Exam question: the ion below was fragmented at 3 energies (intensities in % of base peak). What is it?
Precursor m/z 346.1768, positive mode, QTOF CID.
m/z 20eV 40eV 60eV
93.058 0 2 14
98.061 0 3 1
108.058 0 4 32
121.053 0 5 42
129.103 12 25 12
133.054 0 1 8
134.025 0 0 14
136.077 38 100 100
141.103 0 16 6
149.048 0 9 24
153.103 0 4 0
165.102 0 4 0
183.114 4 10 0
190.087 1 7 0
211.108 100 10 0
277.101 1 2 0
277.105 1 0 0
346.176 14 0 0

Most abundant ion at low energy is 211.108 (C10H15N2O3+); at high energy it is 136.077 (C8H10NO+).
{"adduct": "[M+H]+", "formula": "C18H23N3O4", "smiles": "COc1ccc(N2CC(C(=O)N(C)C3CCN(C)C3=O)CC2=O)cc1"}
